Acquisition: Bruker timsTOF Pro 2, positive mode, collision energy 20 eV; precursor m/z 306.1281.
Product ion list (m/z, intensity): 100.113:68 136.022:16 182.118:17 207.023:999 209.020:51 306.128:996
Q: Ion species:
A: [M+H]+
Q: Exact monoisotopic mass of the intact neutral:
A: 305.1198
Q: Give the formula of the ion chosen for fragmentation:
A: C15H20N3O2S+
Q: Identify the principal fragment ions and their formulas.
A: 207.023 C9H7N2O2S+, 100.113 C6H14N+
Q: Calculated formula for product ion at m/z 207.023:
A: C9H7N2O2S+
Q: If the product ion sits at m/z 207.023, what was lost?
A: C6H13N
Q: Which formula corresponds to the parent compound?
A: C15H19N3O2S
Q: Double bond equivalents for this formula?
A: 8
Q: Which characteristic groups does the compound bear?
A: amide; thiophene
Q: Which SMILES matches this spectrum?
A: O=C(CCc1nnc(-c2ccsc2)o1)N1CCCCCC1
